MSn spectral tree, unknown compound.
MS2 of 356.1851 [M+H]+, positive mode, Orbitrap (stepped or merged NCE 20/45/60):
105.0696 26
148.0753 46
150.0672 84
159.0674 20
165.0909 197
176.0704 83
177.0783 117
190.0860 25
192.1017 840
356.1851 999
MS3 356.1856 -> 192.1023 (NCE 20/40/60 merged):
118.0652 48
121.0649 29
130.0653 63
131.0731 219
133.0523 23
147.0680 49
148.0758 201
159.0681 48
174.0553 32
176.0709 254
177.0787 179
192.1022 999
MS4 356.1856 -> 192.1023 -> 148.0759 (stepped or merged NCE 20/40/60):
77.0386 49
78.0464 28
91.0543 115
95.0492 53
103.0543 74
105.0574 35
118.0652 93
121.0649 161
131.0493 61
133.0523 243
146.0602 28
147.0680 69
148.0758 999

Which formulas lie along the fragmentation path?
C21H26NO4+ -(C10H12O2)-> C11H14NO2+ -(C2H4O)-> C9H10NO+
{"formula": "C21H25NO4", "smiles": "COc1cc2c(cc1OC)C1Cc3ccc(OC)c(OC)c3CN1CC2", "name": "D-Tetrahydropalmatine"}
